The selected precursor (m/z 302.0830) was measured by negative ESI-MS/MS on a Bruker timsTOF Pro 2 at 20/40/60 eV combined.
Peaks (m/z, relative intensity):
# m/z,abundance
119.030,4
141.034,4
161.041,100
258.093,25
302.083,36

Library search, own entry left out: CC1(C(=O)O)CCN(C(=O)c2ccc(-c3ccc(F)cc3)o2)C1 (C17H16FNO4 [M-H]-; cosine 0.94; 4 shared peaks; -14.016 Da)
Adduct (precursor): [M-H]-
Formulas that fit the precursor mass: C16H14FNO4 (-1.4 ppm), C17H15F2NS (+3.1 ppm), C11H24Cl2NO2P (-6.3 ppm), C8H21N3O5S2 (-6.6 ppm), C16H17NO3S (-8.7 ppm); 50 CHNOPSFCl formulas within 10 ppm
Formula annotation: C16H14FNO4
Precursor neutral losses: CO2 (carbon dioxide) to 258.093
Substructures: carboxylic acid; amide; benzene ring; furan; aryl fluoride
Suggested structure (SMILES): O=C(NC(C(=O)O)C1CC1)c1ccc(-c2ccc(F)cc2)o1
